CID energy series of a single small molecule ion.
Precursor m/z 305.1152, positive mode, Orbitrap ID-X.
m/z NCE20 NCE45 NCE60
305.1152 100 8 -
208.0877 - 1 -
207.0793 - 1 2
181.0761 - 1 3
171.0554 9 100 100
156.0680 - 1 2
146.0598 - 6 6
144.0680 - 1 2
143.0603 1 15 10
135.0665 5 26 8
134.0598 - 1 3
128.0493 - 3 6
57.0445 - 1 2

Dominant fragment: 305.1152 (C16H13N6O+) at low energy, 171.0554 (C10H7N2O+) at high energy.
PRECURSOR_TYPE:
[M+H]+
Fragmentation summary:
171.0554 C10H7N2O+; 143.0603 C9H7N2+; 135.0665 C6H7N4+
Formula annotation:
C16H12N6O
Suggested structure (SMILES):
Cc1nnc2ccc(C(=O)Nc3cccc4ncccc34)nn12
